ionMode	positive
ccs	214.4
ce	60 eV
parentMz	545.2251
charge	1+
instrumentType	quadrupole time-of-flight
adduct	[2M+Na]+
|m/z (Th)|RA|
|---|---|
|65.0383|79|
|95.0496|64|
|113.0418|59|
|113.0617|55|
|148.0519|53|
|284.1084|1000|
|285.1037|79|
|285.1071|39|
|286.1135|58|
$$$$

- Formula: C12H17F2NO3
- Product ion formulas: 113.0617 C6H9O2+, 95.0496 C6H7O+, 65.0383 C5H5+
- Compute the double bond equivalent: 4
- Structural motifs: carboxylic acid; amide; piperidine
- Library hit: 1-[1-(difluoromethyl)cyclobutanecarbonyl]piperidine-3-carboxylic acid
- Resolved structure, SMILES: O=C(O)C1CCCN(C(=O)C2(C(F)F)CCC2)C1
